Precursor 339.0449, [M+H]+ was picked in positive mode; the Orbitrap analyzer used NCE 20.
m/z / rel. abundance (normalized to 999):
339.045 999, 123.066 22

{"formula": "C13H15BrN4O2", "smiles": "c1(OC)c(Br)cc(Cc2cnc(N)nc2N)cc1OC"}
